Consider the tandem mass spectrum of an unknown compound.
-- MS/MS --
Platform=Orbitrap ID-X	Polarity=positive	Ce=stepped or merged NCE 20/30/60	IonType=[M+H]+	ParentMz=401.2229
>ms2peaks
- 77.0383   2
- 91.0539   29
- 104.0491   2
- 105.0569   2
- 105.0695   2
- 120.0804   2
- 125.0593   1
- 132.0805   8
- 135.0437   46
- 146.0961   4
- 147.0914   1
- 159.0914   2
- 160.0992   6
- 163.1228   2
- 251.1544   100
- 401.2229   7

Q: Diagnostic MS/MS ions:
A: 135.0437 = methylenedioxybenzyl or methoxybenzoyl; 91.0539 = benzyl/tropylium
Q: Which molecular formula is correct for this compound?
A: C26H28N2O2
Q: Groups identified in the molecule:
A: ketone, methoxy, tertiary amine, aniline nitrogen, benzene ring, piperazine
Q: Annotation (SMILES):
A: COc1ccc(C(=O)CC(c2ccccc2)N2CCN(c3ccccc3)CC2)cc1
